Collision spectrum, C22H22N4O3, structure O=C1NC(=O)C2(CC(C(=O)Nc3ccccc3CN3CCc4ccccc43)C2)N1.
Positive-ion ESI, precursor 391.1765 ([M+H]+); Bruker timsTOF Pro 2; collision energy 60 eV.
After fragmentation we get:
{106.0660, 100}
{132.0819, 68}
{160.0767, 43}
{142.0661, 39}
{118.0661, 38}
{96.0450, 30}
{132.0455, 22}
{117.0589, 20}
Ion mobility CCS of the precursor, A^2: 198.4
